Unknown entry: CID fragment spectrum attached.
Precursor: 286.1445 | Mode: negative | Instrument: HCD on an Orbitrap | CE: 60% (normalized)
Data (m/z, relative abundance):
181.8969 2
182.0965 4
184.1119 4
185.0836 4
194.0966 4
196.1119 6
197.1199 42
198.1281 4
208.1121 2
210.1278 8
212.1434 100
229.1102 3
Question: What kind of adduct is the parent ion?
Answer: [M-H]-
Question: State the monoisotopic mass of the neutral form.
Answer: 287.1521
Question: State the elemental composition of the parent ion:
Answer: C17H20NO3-
Question: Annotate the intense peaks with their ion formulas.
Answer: 229.1102 C14H15NO2-, 210.1278 C15H16N-, 198.1281 C14H16N-, 194.0966 C14H12N-
Question: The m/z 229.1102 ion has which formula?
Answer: C14H15NO2-
Question: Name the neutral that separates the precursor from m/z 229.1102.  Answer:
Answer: C3H5O
Question: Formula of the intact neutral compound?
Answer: C17H21NO3
Question: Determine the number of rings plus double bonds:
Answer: 8
Question: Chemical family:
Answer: Indoles and derivatives / Indolyl carboxylic acids and derivatives
Question: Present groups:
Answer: carboxylic acid, benzene ring, indole
Question: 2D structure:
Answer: CCc1cccc2c3c([nH]c12)C(CC)(CC(=O)O)OCC3
Question: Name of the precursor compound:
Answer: etodolac
